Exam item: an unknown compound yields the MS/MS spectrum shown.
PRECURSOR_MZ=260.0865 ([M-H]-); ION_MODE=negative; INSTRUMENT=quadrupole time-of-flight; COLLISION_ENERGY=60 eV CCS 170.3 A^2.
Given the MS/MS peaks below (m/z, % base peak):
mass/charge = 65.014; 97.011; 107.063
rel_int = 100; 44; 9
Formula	C13H15N3OS
Name	5-cyclopropyl-N-[(5-methylthiophen-2-yl)methyl]-1H-pyrazole-3-carboxamide
Smiles	Cc1ccc(CNC(=O)c2cc(C3CC3)[nH]n2)s1
